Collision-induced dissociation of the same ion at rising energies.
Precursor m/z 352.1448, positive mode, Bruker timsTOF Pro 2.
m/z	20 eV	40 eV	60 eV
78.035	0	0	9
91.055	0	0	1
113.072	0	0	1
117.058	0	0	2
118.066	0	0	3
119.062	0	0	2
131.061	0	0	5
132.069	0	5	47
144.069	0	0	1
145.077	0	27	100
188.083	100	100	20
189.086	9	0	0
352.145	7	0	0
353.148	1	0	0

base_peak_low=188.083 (C10H10N3O+); base_peak_high=145.077 (C9H9N2+)
Adduct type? [M+H]+. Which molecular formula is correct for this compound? C15H21N5O3S. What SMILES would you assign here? CS(=O)(=O)N1CCN(C(=O)NCCc2cn3ccccc3n2)CC1.
